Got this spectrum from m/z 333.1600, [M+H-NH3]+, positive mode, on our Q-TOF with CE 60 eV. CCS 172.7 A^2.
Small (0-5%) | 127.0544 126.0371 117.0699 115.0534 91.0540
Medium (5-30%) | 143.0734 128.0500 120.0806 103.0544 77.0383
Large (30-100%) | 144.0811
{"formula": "C21H23N3O2", "name": "2-[3-(1-methyl-1H-indol-3-yl)propanamido]-2-phenylpropanamide", "smiles": "Cn1cc(CCC(=O)NC(C)(C(N)=O)c2ccccc2)c2ccccc21"}
